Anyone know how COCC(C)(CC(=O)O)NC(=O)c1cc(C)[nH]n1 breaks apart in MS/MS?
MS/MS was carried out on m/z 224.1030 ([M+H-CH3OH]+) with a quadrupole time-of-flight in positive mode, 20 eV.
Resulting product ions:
99.0450; 512 / 108.0548; 79 / 109.0405; 1000 / 126.0672; 454 / 164.0819; 96 / 165.0676; 97 / 182.0940; 57 / 224.1024; 345
